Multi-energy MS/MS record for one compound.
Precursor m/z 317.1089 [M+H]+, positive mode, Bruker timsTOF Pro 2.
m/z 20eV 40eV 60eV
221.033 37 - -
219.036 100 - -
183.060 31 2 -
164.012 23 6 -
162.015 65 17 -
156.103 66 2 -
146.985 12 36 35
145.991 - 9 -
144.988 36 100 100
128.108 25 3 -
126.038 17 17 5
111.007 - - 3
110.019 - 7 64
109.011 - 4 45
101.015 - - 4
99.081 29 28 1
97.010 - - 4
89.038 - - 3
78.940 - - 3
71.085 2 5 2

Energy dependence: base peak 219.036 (C8H12ClN2OS+) at low CE -> 144.988 (C6H6ClS+) at high CE.
FRAGMENTS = 219.036 C8H12ClN2OS+, 162.015 C6H9ClNS+, 156.103 C8H14NO2+, 144.988 C6H6ClS+, 128.108 C7H14NO+, 126.038 C6H8NS+, 110.019 C6H6S+, 109.011 C6H5S+
FORMULA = C14H21ClN2O2S
SMILES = CC(C)(C)CC(=O)NCC(=O)NCCc1ccc(Cl)s1
NAME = N-({[2-(5-chlorothiophen-2-yl)ethyl]carbamoyl}methyl)-3,3-dimethylbutanamide
